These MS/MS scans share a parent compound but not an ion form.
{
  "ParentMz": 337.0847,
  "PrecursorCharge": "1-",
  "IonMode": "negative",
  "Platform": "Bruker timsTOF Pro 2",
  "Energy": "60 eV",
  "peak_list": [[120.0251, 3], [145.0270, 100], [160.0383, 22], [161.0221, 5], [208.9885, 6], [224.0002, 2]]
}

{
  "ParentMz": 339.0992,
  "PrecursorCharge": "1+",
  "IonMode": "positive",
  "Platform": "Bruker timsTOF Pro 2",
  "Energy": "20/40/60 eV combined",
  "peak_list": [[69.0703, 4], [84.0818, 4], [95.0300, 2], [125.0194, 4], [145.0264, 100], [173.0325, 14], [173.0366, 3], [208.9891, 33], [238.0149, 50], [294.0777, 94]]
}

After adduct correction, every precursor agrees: 338.0920 from 337.0847 as [M-H]-; 338.0919 from 339.0992 as [M+H]+.
Formula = C13H17F3N2O3S
Fragments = from the [M-H]- precursor, 208.9885 C7H4F3O2S-, 145.0270 C7H4F3-
Smiles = CCC(C)C(NS(=O)(=O)c1cccc(C(F)(F)F)c1)C(N)=O
